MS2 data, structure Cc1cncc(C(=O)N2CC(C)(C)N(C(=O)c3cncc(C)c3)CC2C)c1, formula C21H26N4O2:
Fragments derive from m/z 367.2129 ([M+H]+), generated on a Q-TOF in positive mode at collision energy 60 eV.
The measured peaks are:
strong, 30-100%: m/z 92.0501 [C6H6N+]	120.0453 [C7H6NO+]
medium, 5-30%: m/z 122.0609 [C7H8NO+]
weak, 0-5%: m/z 94.0653 [C6H8N+]	119.0611 [C7H7N2+]	148.0644 [C8H8N2O+]	177.1031 [C10H13N2O+]
